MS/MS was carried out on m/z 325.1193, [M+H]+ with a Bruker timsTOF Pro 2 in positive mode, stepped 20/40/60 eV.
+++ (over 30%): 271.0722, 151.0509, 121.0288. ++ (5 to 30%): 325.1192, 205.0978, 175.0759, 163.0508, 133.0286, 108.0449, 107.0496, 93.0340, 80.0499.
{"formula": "C18H16N2O4", "fragments": "271.0722 C14H11N2O4+; 151.0509 C7H7N2O2+; 121.0288 C7H5O2+", "smiles": "O=C(Nc1ccc2oc(=O)[nH]c2c1)c1ccccc1OC1CCC1"}
